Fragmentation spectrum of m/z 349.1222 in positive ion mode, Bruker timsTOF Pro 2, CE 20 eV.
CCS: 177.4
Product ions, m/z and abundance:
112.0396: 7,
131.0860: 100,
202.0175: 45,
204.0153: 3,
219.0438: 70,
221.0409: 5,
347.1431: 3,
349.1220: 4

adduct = [M+H]+
formula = C17H20N2O4S
smiles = CS(=O)(=O)NCc1ccc(C(=O)NC2CCCc3ccccc32)o1
